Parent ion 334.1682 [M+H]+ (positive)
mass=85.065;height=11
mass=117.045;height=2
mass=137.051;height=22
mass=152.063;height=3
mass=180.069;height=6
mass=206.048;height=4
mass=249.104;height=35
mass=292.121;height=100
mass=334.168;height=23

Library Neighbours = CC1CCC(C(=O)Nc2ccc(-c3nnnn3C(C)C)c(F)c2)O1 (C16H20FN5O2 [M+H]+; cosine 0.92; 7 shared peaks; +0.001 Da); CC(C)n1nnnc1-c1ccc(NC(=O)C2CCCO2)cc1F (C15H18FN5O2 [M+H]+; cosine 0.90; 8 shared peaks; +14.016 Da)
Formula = C16H20FN5O2
Precursor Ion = C16H21FN5O2+
Fragments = 292.121 C13H15FN5O2+, 180.069 C7H7FN5+, 85.065 C5H9O+
Smiles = CC1CCOC1C(=O)Nc1ccc(-c2nnnn2C(C)C)c(F)c1
Instrument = Bruker timsTOF Pro 2
Collision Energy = stepped 20/40/60 eV
Ccs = 184.1
